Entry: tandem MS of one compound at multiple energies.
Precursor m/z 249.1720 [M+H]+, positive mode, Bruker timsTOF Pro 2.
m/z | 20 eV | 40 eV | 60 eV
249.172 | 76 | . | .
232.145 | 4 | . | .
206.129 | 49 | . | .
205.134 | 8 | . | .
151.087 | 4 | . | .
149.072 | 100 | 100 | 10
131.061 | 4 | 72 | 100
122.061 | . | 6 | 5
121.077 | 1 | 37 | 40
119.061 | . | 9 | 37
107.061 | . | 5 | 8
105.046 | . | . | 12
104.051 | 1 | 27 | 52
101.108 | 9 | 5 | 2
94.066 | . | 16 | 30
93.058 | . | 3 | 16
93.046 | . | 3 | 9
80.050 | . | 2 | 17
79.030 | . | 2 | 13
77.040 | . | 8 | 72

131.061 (C8H7N2+) becomes the base peak at high energy, while 149.072 (C8H9N2O+) holds that role at low energy.
Q: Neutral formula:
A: C13H20N4O
Q: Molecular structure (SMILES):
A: CC(C)c1ncncc1C(=O)N1CCCNCC1
